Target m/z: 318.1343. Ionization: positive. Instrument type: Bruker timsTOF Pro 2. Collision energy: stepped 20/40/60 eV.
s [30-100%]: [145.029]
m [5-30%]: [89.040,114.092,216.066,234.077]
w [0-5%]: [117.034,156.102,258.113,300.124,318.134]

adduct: [M+H]+
formula: C17H19NO5
smiles: O=C(O)CCN(C(=O)c1coc2ccccc12)C1CCOCC1
